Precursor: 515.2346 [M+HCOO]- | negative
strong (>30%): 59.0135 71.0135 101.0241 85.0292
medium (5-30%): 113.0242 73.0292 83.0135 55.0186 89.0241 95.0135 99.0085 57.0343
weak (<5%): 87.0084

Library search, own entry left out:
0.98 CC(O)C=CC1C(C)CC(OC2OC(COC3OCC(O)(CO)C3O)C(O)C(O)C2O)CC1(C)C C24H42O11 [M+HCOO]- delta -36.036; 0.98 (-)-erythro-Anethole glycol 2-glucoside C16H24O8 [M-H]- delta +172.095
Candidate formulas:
C20H38O12 (+0.1 ppm), C19H34ClF3N6O2 (-4.2 ppm), C28H36FO3P (-4.7 ppm); 83 CHNOPSFCl formulas within 5 ppm
Anyone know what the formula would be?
C20H38O12
Key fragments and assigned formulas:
113.0242 C5H5O3-; 101.0241 C4H5O3-; 85.0292 C4H5O2-; 71.0135 C3H3O2-; 59.0135 C2H3O2-
Which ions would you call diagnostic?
113.0242 = hexuronic-acid or hexose ring fragment, 59.0135 = acetate or sugar cross-ring ion
Structural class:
Fatty acyl glycosides
2D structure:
OC1C(O)C(CO)OC(OCCC(O)CCC(C)C)C1OC1OC(CO)C(O)C(O)C1O
Which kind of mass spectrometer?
Orbitrap ID-X
Energy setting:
NCE 60%
